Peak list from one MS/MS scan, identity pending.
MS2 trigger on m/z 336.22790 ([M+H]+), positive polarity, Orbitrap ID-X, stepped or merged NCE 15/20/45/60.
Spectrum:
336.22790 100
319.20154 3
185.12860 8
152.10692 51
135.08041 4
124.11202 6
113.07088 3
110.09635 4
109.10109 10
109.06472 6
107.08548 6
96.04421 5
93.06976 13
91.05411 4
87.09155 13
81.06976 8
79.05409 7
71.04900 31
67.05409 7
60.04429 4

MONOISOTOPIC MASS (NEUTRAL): 335.2209. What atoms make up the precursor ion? C18H30N3O3+. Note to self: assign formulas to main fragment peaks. 152.10692 C9H14NO+, 109.10109 C8H13+, 93.06976 C7H9+, 87.09155 C4H11N2+, 71.04900 C4H7O+. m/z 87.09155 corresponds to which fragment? C4H11N2+. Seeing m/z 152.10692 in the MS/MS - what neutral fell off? C9H16N2O2. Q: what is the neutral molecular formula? C18H29N3O3. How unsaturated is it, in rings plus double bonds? 6. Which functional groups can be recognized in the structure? amide; secondary amine; piperidine; piperazine; pyrrolidine. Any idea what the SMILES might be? C12CCC(CC(CC(=O)N3CCN(C(=O)C4CCCO4)CC3)C1)N2.
